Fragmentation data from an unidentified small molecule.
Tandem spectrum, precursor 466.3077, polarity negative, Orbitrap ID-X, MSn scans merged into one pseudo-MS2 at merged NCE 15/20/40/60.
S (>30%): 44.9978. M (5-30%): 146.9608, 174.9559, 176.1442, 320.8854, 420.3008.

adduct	[M+HCOO]-
formula	C27H39N3O
smiles	CC(C)c1cccc(C(C)C)c1NC(=O)NCC1(c2ccc(N(C)C)cc2)CCCC1
name	Nevanimibe
